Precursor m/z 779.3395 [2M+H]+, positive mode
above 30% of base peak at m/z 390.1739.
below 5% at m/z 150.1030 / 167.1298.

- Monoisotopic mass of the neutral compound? 389.1663
- Molecular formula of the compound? C19H21F2N5O2
- Major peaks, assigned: 390.1739 C19H22F2N5O2+
- In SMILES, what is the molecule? CC(NC(=O)C1CCN(c2ccc(F)c(F)c2)C1=O)c1nnc2n1CCCC2
- Instrument: Bruker timsTOF Pro 2
- CE: 40 eV
- Collision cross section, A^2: 262.8
